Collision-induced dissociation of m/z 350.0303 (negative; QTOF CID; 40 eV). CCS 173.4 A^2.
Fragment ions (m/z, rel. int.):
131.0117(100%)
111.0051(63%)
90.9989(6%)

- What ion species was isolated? [M-H]-
- Monoisotopic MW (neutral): 351.0386
- Formula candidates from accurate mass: C16H9ClF3N3O (-3.0 ppm), C19H7F2NO4 (+9.3 ppm), C16H12Cl2FN3O (+9.8 ppm); 115 CHNOPSFCl formulas within 10 ppm
- Provide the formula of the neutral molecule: C16H9ClF3N3O
- Interpreted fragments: 131.0117 C6H2F3-, 111.0051 C6HF2-, 90.9989 C6F-
- Structure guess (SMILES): c1(F)cc(F)cc(F)c1C(=O)Nc1ccnn1-c1ccc(Cl)cc1
- Record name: N-[1-(4-chlorophenyl)-1H-pyrazol-5-yl]-2,4,6-trifluorobenzamide
